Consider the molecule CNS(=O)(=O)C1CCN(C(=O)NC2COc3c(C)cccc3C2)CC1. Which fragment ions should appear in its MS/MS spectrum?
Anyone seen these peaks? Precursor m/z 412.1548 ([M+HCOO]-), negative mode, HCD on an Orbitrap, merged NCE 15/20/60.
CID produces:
- 44.9977   15
- 63.9619   6
- 64.9697   11
- 92.9884   3
- 93.9963   79
- 107.9755   3
- 177.0699   100
- 366.1492   48
